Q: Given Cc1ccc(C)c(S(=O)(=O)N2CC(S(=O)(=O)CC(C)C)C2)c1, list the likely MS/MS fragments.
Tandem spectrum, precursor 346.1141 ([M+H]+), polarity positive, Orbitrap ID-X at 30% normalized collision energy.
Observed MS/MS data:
56.0492 <64> [C3H6N+]
57.0696 <33> [C4H9+]
87.0260 <26> [C4H7S+]
105.0696 <457> [C8H9+]
123.0801 <631>
169.0317 <1000> [C8H9O2S+]
176.0740 <37> [C7H14NO2S+]
198.0585 <42> [C9H12NO2S+]
224.0742 <61> [C11H14NO2S+]
346.1148 <31> [C15H24NO4S2+]
